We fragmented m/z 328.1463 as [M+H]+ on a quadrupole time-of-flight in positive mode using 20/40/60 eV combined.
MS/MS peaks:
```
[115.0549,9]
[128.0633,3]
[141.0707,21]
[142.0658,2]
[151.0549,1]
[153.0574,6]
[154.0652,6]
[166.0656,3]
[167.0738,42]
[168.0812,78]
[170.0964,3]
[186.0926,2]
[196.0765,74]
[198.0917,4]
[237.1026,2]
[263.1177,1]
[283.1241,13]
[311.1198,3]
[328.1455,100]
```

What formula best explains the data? C18H18FN3O2. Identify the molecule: (2S,4R)-4-fluoro-1-[5-(3-methylphenyl)pyridine-3-carbonyl]pyrrolidine-2-carboxamide. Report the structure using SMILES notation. c1(-c2cccc(C)c2)cncc(C(=O)N2CC(F)CC2C(N)=O)c1.
